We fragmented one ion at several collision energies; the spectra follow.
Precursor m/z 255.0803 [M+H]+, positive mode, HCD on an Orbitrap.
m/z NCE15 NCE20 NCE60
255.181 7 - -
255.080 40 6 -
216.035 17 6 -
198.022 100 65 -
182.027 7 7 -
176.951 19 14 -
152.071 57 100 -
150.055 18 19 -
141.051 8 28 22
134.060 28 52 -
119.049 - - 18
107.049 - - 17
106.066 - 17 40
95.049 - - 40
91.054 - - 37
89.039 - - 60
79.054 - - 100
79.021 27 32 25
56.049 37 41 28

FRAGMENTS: 198.022 C8H8NO3S+; 134.060 C8H8NO+; 119.049 C8H7O+; 106.066 C7H8N+; 91.054 C7H7+; 89.039 C7H5+; 56.049 C3H6N+
FORMULA: C11H14N2O3S
SMILES: Cc1ccc(S(=O)(=O)NC2CC2)cc1C(N)=O
